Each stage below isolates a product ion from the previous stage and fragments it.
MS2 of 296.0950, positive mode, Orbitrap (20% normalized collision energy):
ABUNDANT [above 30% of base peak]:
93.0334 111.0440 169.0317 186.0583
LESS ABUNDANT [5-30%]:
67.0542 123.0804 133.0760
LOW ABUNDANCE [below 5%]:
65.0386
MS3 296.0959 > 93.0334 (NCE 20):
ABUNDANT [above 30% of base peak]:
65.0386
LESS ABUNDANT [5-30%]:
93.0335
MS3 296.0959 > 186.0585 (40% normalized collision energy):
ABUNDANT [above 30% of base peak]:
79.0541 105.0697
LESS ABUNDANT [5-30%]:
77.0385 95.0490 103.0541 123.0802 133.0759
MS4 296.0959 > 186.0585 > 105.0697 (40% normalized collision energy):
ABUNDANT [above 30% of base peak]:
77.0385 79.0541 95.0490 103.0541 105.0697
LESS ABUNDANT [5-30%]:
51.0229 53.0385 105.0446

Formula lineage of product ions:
C14H18NO4S+ -(C8H13NO3S)-> C6H5O+
C14H18NO4S+ -(C6H6O2)-> C8H12NO2S+ -(H3NO2S)-> C8H9+
1. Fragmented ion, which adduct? [M+H]+
2. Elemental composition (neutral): C14H17NO4S
3. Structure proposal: Cc1ccc(S(=O)(=O)NC2C=CC(C(=O)O)C2)cc1C
